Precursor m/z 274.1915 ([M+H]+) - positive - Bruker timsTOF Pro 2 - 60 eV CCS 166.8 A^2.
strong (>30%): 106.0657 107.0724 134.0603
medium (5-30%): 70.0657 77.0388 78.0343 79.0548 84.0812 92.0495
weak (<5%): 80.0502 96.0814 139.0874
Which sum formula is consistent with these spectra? C16H23N3O
Groups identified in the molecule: amide; tertiary amine; pyridine; pyrrolidine
Canonical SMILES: c1(CC(=O)N2CCC(N3CCCC3)C2)cnccc1C
